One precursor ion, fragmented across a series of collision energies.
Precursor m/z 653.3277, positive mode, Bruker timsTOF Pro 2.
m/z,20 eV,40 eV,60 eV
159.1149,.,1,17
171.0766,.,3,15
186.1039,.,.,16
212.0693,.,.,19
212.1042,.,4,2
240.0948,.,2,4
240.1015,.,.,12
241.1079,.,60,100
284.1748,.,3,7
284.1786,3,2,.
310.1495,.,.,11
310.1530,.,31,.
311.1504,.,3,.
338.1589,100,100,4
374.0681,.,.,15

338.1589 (C16H21N5NaO2+) is most intense at low collision energy but is overtaken by 241.1079 (C13H13N4O+) at high collision energy.
{"adduct": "[2M+Na]+", "formula": "C16H21N5O2", "smiles": "CCOc1ccc(C2CCCN2C(=O)Cn2nnnc2C)cc1"}
